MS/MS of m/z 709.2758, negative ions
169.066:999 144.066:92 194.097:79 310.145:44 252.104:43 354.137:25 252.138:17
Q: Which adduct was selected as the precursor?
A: [2M-H]-
Q: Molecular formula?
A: C20H21NO5
Q: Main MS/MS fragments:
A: 310.145 C19H20NO3-; 252.104 C16H14NO2-; 194.097 C14H12N-; 169.066 C12H9O-; 144.066 C6H10NO3-
Q: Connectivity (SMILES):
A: c1ccc(-c2ccccc2OCC(=O)N2CCOCC2CC(=O)O)cc1
Q: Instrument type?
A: Bruker timsTOF Pro 2
Q: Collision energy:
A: 60 eV
Q: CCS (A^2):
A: 257.6
